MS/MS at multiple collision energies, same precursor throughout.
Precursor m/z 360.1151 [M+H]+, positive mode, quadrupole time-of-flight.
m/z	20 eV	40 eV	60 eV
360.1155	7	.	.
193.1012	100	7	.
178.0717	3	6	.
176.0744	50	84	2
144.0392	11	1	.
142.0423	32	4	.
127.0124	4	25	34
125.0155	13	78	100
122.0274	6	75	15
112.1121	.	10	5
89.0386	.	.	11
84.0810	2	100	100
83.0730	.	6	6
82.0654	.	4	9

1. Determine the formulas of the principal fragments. 176.0744 C7H14NO2S+; 142.0423 C7H9ClN+; 125.0155 C7H6Cl+; 122.0274 C3H8NO2S+; 89.0386 C7H5+; 84.0810 C5H10N+
2. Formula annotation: C15H22ClN3O3S
3. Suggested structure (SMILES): CCS(=O)(=O)N1CCC(NC(=O)NCc2ccccc2Cl)CC1
